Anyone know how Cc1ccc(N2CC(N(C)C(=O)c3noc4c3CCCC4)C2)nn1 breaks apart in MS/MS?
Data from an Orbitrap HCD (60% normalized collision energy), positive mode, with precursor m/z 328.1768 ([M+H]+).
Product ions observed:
high, > 30 %: m/z 122.0708 148.0864
mid, 5–30 %: m/z 66.0334 80.0490 93.0443 94.0520 95.0599 107.0599 110.0707 121.0755 123.0549 133.0632 134.0708 161.0706 163.0861 189.1018
